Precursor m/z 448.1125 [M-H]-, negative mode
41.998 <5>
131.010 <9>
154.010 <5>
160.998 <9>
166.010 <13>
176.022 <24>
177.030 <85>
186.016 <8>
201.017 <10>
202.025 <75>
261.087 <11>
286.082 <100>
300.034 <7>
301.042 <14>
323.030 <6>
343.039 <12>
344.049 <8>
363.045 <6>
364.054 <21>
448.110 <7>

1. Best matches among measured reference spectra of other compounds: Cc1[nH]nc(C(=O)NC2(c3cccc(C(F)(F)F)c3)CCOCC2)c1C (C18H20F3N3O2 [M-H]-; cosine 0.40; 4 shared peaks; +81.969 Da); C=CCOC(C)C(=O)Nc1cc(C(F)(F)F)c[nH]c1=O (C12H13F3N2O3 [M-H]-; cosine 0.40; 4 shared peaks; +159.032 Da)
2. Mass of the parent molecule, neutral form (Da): 449.1199
3. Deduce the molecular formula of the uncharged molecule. C21H18F3N3O5
4. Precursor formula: C21H17F3N3O5-
5. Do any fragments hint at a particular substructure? 41.998 = cyanate
6. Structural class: Pyridines and derivatives / Pyridinecarboxylic acids and derivatives
7. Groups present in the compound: amide; lactam; benzene ring; pyridine; aryl fluoride
8. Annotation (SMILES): c1(CNC(=O)c2cn3c(c(O)c2=O)C(=O)N2C4CCC(C4)OC2C3)c(F)cc(F)cc1F
9. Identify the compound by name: Bictegravir
10. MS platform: Orbitrap ID-X
11. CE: NCE 45
